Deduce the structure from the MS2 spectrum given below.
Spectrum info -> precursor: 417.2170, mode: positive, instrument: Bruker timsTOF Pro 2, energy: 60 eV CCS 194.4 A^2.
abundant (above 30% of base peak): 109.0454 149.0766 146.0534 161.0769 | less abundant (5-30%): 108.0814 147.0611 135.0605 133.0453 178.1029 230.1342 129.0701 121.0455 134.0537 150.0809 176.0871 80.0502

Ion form [M+H]+; neutral M computed as 417.2170 - 1.0073 = 416.2097.
Mass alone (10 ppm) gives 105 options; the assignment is C21H28F4N2O2, error +2.5 ppm, RDBE 7.
Observed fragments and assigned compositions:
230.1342 C15H17FN+, loss of C6H12F3NO2
178.1029 C11H13FN+, loss of C10H16F3NO2
176.0871 C11H11FN+, loss of C10H18F3NO2
149.0766 C10H10F+, loss of C11H19F3N2O2
135.0605 C9H8F+, loss of C12H21F3N2O2
133.0453 C9H6F+, loss of C12H23F3N2O2
129.0701 C10H9+, loss of C11H20F4N2O2
Fragment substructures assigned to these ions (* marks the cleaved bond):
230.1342 *C1CC(N2CCC(c3ccc(F)cc3)C(*)C2)C1
178.1029 *C1CN(*)CCC1c1ccc(F)cc1
176.0871 *C1CN(*)CCC1c1ccc(F)cc1
135.0605 *CCC(*)c1ccc(F)cc1
The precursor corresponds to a C21H28F4N2O2 species with structure CC(C)(C)OC1CC(N2CCC(c3ccc(F)cc3)C(NC(=O)C(F)(F)F)C2)C1.
